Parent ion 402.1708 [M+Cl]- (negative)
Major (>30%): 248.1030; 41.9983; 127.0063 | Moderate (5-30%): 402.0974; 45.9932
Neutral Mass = 367.2008
Formula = C20H25N5O2
Fragments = 41.9983 CNO-
Rdbe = 11
Class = Organoheterocyclic compounds > Quinolines and derivatives > Quinolones and derivatives
Smiles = O=c1ccc2cc(OCCCCc3nnnn3C3CCCCC3)ccc2[nH]1
Name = 3,4-Dehydro Cilostazol
Instrument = Orbitrap ID-X, MSn scans merged into one pseudo-MS2
Collision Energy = NCE 15/20/40/60 merged
